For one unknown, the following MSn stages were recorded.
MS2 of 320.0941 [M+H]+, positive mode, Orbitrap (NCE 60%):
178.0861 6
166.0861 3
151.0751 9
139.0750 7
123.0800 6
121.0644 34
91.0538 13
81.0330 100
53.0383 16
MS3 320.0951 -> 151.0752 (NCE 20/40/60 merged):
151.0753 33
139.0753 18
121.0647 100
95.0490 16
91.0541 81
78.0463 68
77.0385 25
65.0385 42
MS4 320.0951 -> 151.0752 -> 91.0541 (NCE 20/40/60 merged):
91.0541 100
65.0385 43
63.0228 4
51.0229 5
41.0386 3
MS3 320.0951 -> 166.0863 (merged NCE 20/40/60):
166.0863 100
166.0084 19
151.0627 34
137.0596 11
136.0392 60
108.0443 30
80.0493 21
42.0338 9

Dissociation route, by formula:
C16H18NO4S+ -(C7H7NO2S)-> C9H11O2+ -(C2H4O2)-> C7H7+
C16H18NO4S+ -(C7H6O2S)-> C9H12NO2+
Based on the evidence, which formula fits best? C16H17NO4S
Annotated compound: 2-(2,5-dimethoxyphenyl)-3-(2-furylmethyl)-1,3-thiazolidin-4-one
Structural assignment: COc1ccc(OC)c(C2SCC(=O)N2Cc2ccco2)c1
